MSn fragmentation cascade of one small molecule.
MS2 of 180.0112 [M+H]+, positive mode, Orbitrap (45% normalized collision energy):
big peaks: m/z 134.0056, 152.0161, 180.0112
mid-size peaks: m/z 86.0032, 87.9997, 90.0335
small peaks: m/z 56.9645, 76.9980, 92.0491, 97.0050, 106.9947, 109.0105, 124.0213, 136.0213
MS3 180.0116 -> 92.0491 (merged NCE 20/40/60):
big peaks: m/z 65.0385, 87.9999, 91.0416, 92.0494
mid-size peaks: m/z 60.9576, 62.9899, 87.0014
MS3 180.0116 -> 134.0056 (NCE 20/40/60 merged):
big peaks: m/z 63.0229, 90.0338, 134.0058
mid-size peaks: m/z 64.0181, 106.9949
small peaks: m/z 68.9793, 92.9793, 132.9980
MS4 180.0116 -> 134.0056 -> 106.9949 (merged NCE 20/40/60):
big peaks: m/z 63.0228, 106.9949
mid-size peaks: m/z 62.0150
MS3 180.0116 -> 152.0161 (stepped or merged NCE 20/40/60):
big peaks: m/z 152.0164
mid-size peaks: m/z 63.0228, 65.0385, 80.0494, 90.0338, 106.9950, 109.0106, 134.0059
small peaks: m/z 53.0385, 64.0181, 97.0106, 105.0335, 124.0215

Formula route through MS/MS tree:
C8H6NO2S+ -(CH2O2)-> C7H4NS+ -(CHN)-> C6H3S+
C8H6NO2S+ -(CO)-> C7H6NOS+
{"formula": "C8H5NO2S", "smiles": "c1(C(=O)O)nc2ccccc2s1", "name": "Benzothiazole-2-carboxylic acid"}
